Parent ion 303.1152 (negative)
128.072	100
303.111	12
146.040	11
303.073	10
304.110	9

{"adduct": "[M-H]-", "candidate_formulas": "C16H17FN2O3 (+0.5 ppm), C10H23Cl2FN4O (-2.7 ppm), C10H18FN6O2P (+3.9 ppm), C19H16N2O2 (+4.3 ppm), C13H24ClF3S (-4.8 ppm); 45 CHNOPSFCl formulas within 10 ppm", "formula": "C16H17FN2O3", "precursor_ion": "C16H16FN2O3-", "fragments": "146.040 C9H5FN-, 128.072 C6H10NO2-", "smiles": "C(C(=O)N1CCC(C)(C(=O)O)C1)c1c[nH]c2cc(F)ccc12", "instrument": "Bruker timsTOF Pro 2", "collision_energy": "stepped 20/40/60 eV", "ccs": "175.5"}
